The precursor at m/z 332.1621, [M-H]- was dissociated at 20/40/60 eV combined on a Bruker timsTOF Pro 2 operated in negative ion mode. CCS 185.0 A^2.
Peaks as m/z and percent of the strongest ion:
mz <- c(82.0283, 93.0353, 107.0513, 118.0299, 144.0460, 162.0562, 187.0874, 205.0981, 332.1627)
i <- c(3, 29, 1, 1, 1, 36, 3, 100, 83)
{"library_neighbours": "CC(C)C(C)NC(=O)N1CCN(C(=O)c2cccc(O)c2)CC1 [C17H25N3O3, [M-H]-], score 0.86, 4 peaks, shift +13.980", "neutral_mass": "333.1689", "formula": "C17H23N3O4", "fragments": "205.0981 C11H13N2O2-; 162.0562 C9H8NO2-; 93.0353 C6H5O-", "rdbe": "8", "groups": "amide; phenol; tertiary amine; benzene ring; piperazine; morpholine", "smiles": "O=C(CN1CCOCC1)N1CCN(C(=O)c2ccccc2O)CC1", "name": "1-[4-(2-hydroxybenzoyl)piperazin-1-yl]-2-(morpholin-4-yl)ethan-1-one"}
